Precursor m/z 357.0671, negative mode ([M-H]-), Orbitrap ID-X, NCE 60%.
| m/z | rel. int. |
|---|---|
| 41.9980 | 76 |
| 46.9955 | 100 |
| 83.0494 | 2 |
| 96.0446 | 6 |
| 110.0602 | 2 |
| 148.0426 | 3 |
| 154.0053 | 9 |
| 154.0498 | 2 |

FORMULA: C15H19ClN2O4S
DIAGNOSTIC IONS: 41.9980 = cyanate
SMILES: CSCCC(NC(=O)CCNC(=O)c1ccc(Cl)cc1)C(=O)O
